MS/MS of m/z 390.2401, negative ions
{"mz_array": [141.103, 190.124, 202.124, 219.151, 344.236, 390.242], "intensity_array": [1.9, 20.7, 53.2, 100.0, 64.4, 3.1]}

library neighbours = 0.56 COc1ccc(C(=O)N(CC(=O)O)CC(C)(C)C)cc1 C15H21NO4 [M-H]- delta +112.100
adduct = [M+HCOO]-
formula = C20H31N3O2
precursor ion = C21H32N3O4-
fragments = 344.236 C20H30N3O2-, 219.151 C13H19N2O-, 202.124 C13H16NO-
smiles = CCc1ccc(C(C)NC(=O)CCNC(=O)NC2CCCCC2)cc1
instrument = Bruker timsTOF Pro 2
collision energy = stepped 20/40/60 eV
ccs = 201.4
